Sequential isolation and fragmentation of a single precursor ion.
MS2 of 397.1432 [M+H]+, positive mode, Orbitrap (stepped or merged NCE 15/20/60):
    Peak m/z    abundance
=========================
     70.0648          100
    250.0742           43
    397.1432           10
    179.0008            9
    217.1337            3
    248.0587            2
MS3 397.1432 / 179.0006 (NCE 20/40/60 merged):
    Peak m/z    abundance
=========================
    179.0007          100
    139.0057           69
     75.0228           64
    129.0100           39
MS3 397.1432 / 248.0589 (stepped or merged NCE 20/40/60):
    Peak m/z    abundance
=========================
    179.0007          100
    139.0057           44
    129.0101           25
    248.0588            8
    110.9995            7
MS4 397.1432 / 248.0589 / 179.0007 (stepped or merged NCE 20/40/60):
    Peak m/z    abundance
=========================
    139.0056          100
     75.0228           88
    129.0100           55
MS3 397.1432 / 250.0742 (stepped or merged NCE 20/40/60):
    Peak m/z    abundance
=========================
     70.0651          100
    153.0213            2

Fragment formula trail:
C21H22ClN4O2+, minus C13H18N2O gives C8H4ClN2O+
C21H22ClN4O2+, minus C9H11NO gives C12H11ClN3O+, minus C4H7N gives C8H4ClN2O+
C21H22ClN4O2+, minus C9H9NO gives C12H13ClN3O+
Q: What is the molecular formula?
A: C21H21ClN4O2
Q: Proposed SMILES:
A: O=C(NCCc1ccccc1)N1CCCC1c1nc(-c2cccc(Cl)c2)no1
Q: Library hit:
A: 2-[3-(3-chlorophenyl)-1,2,4-oxadiazol-5-yl]-N-(2-phenylethyl)pyrrolidine-1-carboxamide
